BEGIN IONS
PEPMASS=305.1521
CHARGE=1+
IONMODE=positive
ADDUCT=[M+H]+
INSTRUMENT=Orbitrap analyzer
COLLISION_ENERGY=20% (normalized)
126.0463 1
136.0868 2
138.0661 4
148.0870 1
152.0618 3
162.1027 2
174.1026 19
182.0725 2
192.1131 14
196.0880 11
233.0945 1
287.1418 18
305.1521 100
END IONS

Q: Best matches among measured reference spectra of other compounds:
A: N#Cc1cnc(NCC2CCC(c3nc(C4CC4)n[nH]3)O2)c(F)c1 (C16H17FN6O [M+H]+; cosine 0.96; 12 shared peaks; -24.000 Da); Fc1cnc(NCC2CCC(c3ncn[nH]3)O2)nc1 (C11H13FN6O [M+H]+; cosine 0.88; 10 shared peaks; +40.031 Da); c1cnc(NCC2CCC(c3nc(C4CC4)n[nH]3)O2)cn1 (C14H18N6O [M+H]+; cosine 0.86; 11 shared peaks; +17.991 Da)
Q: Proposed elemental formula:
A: C14H17FN6O
Q: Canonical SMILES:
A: Fc1cnc(NCC2CCC(c3nc(C4CC4)n[nH]3)O2)nc1
